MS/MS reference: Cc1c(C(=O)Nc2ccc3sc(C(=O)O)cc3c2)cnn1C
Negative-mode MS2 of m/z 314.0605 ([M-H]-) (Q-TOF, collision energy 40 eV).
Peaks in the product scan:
30-100%: 147.0146 [C8H5NS-]	148.0223 [C8H6NS-]
5-30%: 81.0457 [C4H5N2-]	174.0026 [C9H4NOS-]	174.0387	270.0661
